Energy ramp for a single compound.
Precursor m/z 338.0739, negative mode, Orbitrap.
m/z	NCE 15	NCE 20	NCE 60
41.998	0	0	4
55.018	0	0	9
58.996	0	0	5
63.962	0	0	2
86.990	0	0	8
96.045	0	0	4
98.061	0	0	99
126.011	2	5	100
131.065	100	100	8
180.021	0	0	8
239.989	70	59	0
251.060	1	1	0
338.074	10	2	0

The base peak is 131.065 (C5H11N2S-) when the collision energy is low and 126.011 (C6H5ClN-) when it is high.
Adduct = [M-H]-
Formula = C15H18ClN3O2S
Smiles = CCN=C1SC(C(=O)Nc2ccc(Cl)cc2)CC(=O)N1CC
